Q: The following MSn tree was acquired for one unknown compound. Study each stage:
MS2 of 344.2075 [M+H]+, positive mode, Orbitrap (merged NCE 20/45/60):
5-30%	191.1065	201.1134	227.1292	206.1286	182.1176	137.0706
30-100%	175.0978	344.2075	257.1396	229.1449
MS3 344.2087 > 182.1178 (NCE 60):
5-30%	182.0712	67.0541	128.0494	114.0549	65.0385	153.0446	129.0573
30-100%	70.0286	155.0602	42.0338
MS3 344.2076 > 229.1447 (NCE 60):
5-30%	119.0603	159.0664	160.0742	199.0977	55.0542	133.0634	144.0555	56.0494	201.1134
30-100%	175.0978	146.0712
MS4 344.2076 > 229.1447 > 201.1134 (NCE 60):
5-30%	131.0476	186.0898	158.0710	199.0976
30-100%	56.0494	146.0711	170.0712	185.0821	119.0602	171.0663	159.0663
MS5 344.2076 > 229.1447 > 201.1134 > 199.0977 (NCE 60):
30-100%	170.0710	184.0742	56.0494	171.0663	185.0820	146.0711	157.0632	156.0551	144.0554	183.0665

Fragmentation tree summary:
C18H26N5O2+ -(C8H10N4)-> C10H16NO2+
C18H26N5O2+ -(C5H9NO2)-> C13H17N4+ -(C2H4)-> C11H13N4+ -(H2)-> C11H11N4+
{"formula": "C18H25N5O2", "smiles": "CCc1c[nH]c2ncnc(N3CCC(C(=O)N4CCOCC4)CC3)c12"}
